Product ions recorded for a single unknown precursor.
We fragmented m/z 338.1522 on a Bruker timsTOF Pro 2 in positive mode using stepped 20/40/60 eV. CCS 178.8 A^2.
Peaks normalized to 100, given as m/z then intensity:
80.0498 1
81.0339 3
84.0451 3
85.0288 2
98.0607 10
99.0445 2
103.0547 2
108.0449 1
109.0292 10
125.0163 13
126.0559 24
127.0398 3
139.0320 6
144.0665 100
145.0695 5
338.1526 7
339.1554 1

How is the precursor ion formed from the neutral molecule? [M+H]+. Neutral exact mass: 337.1445. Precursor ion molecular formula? C18H25ClNO3+. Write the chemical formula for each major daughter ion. 144.0665 C6H10NO3+, 126.0559 C6H8NO2+, 125.0163 C7H6Cl+, 109.0292 C6H5O2+, 98.0607 C5H8NO+. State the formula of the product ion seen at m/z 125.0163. C7H6Cl+. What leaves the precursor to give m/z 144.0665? C12H15Cl. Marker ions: 125.0163 = chlorobenzyl. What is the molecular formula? C18H24ClNO3. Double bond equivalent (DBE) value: 7. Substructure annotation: lactone; amide; benzene ring; aryl chloride. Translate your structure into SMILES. O1CC(CC(=O)NC(C)(Cc2ccc(Cl)cc2)C(C)C)CC1=O.
